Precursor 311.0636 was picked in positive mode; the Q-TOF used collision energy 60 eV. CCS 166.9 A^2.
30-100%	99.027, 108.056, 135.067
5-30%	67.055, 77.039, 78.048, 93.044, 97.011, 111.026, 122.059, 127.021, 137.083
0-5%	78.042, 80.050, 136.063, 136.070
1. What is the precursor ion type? [M+H]+
2. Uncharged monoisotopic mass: 310.0558
3. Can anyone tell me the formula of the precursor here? C12H15N4O2S2+
4. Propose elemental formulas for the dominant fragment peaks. 135.067 C6H7N4+, 108.056 C5H6N3+, 99.027 C5H7S+
5. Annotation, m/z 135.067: C6H7N4+
6. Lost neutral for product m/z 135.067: C6H8O2S2
7. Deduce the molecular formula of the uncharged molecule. C12H14N4O2S2
8. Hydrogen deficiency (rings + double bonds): 8
9. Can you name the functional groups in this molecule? aniline nitrogen, nitrile, sulfonamide, thiophene, pyrazole
10. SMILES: Cc1cc(S(=O)(=O)Nc2c(C#N)c(C)nn2C)sc1C
